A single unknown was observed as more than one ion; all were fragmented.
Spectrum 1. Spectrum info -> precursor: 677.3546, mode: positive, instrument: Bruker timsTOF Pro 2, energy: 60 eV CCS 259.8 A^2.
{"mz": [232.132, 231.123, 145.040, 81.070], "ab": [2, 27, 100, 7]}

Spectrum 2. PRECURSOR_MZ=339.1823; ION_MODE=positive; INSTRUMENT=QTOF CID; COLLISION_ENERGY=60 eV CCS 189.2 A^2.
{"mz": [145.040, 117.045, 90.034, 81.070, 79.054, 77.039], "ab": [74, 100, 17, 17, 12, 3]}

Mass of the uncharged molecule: 338.1737 from 677.3546 as [2M+H]+, 338.1750 from 339.1823 as [M+H]+.
{"formula": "C19H22N4O2", "fragments": "from the [2M+H]+ precursor, 231.123 C12H15N4O+; 145.040 C8H5N2O+; 81.070 C6H9+", "smiles": "O=C(c1ccc2[nH]cnc2c1)N1CCN(C(=O)C2CC=CCC2)CC1"}
